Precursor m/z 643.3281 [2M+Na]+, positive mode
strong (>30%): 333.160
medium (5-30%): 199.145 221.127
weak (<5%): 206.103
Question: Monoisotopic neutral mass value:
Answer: 310.1693
Question: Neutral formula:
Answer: C16H23FN2O3
Question: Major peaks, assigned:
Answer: 221.127 C10H18N2NaO2+; 199.145 C10H19N2O2+
Question: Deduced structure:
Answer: COC1CC(CN(C)C(=O)COc2cccc(F)c2)N(C)C1
Question: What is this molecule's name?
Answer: 2-(3-fluorophenoxy)-N-{[(2S,4S)-4-methoxy-1-methylpyrrolidin-2-yl]methyl}-N-methylacetamide
Question: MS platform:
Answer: Bruker timsTOF Pro 2
Question: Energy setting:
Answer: stepped 20/40/60 eV
Question: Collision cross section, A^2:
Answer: 224.7
